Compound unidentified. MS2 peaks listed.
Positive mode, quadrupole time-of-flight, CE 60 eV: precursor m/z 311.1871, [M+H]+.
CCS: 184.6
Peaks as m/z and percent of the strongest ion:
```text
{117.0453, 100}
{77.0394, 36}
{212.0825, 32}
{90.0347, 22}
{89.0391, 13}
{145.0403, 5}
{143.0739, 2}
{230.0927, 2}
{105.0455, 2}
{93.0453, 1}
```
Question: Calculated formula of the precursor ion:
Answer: C18H23N4O+
Question: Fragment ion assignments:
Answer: 212.0825 C12H10N3O+, 90.0347 C6H4N+, 77.0394 C6H5+
Question: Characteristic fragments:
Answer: 77.0394 = phenyl
Question: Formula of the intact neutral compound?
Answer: C18H22N4O
Question: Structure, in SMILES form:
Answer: CC1(C)CCC1NC(=O)c1nc(C2CC2)n(-c2ccccc2)n1
